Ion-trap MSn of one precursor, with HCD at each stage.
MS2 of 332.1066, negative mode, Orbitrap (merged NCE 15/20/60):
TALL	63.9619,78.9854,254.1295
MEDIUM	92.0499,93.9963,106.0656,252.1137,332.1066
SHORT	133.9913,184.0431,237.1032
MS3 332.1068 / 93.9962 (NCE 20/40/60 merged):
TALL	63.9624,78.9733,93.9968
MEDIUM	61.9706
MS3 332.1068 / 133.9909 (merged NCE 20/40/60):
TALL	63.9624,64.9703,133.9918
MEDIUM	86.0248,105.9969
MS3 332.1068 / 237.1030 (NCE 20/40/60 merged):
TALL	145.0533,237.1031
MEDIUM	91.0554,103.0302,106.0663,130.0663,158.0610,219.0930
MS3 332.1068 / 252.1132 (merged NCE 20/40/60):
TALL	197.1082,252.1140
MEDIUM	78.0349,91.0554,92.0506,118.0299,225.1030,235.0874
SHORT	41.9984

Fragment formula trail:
C16H18N3O3S-, minus C15H14N2O gives CH4NO2S-
C16H18N3O3S-, minus C13H14N2 gives C3H4NO3S-
C16H18N3O3S-, minus CH5NO2S gives C15H13N2O-
C16H18N3O3S-, minus CH4O2S gives C15H14N3O-
- What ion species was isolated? [M-H]-
- Candidate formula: C16H19N3O3S
- SMILES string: Cc1ccc(N(CC(=O)NCc2ccncc2)S(C)(=O)=O)cc1
- Substance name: 2-[4-methyl(methylsulfonyl)anilino]-N-(4-pyridinylmethyl)acetamide
